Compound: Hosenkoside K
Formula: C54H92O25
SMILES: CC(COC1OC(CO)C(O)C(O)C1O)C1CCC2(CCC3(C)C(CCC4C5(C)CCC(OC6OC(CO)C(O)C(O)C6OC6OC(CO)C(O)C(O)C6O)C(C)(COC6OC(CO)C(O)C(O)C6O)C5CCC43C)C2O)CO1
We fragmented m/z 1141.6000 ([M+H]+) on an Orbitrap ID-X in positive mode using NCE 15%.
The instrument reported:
{145.049, 5} [C6H9O4+];{149.132, 4};{177.163, 10};{189.163, 16};{251.200, 14};{297.257, 7};{315.268, 10};{325.112, 20} [C12H21O10+];{399.325, 37};{427.357, 14};{439.357, 42};{441.370, 4};{457.293, 3};{457.367, 75};{475.378, 100};{619.420, 3};{637.430, 26}
